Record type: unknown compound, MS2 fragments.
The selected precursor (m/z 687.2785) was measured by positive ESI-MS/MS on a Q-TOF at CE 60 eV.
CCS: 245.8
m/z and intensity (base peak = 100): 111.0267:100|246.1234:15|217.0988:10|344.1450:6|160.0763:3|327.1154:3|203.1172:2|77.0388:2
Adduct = [2M+H]+
Neutral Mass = 343.1354
Precursor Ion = C36H43N6O4S2+
Fragments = 246.1234 C13H16N3O2+; 217.0988 C12H13N2O2+; 111.0267 C6H7S+
Formula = C18H21N3O2S
Rdbe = 10
Groups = urea, pyridine, piperidine, thiophene
Smiles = c1c(C)csc1CNC(=O)N1CC2CC(C1)c1cccc(=O)n1C2
